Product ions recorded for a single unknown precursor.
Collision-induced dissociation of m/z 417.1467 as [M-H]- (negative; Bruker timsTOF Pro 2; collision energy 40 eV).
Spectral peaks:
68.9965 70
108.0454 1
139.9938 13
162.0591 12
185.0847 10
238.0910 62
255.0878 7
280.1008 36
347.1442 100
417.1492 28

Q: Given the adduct [M-H]-, what is the neutral mass? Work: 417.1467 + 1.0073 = 418.1540 Da.
Elemental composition C19H25F3N2O3S (+0.4 ppm, RDBE 7), picked from 183 formulas within 10 ppm.
Diagnostic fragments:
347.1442 C18H23N2O3S-, loss of CHF3
238.0910 C12H16NO2S-, loss of C7H8F3NO
162.0591 C6H12NO2S-, loss of C13H12F3NO
139.9938 C6H4O2S-, loss of C13H20F3N2O
68.9965 CF3-, loss of C18H24N2O3S
Possible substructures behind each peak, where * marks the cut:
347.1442 *C(C)(NC(=O)c1ccc(S(=O)(=O)N2CCCCC2C)cc1)C1CC1
238.0910 *c1ccc(S(=O)(=O)N2CCCCC2C)cc1
162.0591 *S(=O)(=O)N1CCCCC1C
139.9938 *c1ccc(S(*)(=O)=O)cc1
Conclusion: N-(2-cyclopropyl-1,1,1-trifluoropropan-2-yl)-4-[(2-methylpiperidin-1-yl)sulfonyl]benzamide, C19H25F3N2O3S, CC1CCCCN1S(=O)(=O)c1ccc(C(=O)NC(C)(C2CC2)C(F)(F)F)cc1.
